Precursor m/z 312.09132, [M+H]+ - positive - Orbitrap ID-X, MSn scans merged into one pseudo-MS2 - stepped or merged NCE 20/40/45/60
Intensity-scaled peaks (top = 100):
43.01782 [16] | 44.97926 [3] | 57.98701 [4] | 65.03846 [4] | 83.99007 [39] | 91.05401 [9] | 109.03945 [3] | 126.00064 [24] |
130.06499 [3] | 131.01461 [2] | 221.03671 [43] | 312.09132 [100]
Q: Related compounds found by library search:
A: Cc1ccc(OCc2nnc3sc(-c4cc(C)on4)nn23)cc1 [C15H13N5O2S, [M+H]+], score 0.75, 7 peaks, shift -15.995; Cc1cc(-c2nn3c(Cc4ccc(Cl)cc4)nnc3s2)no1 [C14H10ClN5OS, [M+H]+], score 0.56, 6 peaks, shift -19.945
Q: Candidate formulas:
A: C15H13N5OS (-0.1 ppm), C16H19Cl2NO (-1.0 ppm), C12H11F2N5O3 (+3.4 ppm); 26 CHNOPSFCl formulas within 5 ppm
Q: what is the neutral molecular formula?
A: C15H13N5OS
Q: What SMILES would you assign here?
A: c12nnc(CCc3ccccc3)n1nc(-c1cc(C)on1)s2
